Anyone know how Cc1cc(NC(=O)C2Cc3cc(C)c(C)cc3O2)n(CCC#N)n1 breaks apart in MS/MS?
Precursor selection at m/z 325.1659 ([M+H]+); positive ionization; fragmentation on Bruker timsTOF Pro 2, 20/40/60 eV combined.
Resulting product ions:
mz	rel_int	ion
91.0553	0.09	C7H7+
97.0643	0.02
98.0724	0.22	C4H8N3+
104.0626	0.02	C8H8+
110.0726	0.03	C5H8N3+
117.0710	0.03	C9H9+
119.0865	0.39	C9H11+
124.0516	0.15	C5H6N3O+
134.0725	0.12	C7H8N3+
147.0816	0.24	C10H11O+
151.0989	0.22	C7H11N4+
177.0782	0.05	C8H9N4O+
272.1403	0.11	C15H18N3O2+
297.1720	0.11	C17H21N4O+
325.1668	1.00	C18H21N4O2+
Ion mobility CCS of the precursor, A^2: 183.1
